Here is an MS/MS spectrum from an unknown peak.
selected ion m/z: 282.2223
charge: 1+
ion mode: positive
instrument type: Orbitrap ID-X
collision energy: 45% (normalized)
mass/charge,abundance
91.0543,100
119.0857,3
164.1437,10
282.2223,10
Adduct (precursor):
[M+H]+
Which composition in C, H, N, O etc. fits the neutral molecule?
C20H27N
Title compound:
Alverine
Compound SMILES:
c1cccc(CCCN(CC)CCCc2ccccc2)c1
